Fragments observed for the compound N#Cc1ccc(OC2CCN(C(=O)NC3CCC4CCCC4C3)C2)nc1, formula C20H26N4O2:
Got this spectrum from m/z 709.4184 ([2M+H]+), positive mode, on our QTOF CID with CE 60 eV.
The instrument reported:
70.0651, int 34 = C4H8N+
113.0716, int 20 = C5H9N2O+
168.1143, int 8
190.0993, int 60 = C10H12N3O+
192.1042, int 8
216.0763, int 100 = C11H10N3O2+
CCS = 269.3
